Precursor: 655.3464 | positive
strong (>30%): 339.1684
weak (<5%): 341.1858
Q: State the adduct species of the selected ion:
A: [2M+Na]+
Q: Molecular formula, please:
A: C18H24N2O3
Q: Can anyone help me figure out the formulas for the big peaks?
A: 339.1684 C18H24N2NaO3+
Q: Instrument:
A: Bruker timsTOF Pro 2
Q: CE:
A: 20 eV
Q: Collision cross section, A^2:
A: 255.9
